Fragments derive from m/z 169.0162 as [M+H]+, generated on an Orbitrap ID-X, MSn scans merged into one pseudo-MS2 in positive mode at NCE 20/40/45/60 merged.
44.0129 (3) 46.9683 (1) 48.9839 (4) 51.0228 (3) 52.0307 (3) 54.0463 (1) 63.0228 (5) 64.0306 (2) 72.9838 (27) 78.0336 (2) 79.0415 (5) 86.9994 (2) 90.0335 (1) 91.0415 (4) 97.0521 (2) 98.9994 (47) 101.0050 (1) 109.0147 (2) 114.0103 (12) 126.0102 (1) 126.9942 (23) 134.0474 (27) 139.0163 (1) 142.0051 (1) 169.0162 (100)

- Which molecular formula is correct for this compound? C7H5ClN2O
- Annotated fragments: 134.0474 C7H6N2O+; 91.0415 C6H5N+
- How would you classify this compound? Organoheterocyclic compounds / Benzoxazoles
- What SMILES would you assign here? Nc1nc2cc(Cl)ccc2o1
- Which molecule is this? Zoxazolamine
